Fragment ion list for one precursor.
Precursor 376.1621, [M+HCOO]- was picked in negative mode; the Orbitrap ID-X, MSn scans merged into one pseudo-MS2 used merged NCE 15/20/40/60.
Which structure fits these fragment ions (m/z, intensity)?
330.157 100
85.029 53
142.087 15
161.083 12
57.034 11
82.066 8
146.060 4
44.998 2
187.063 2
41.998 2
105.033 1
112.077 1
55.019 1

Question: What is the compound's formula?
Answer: C16H21N5O3
Question: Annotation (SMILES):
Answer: Cc1nn(C)c2ncc(NC(=O)N3CCOC4(CCOC4)C3)cc12
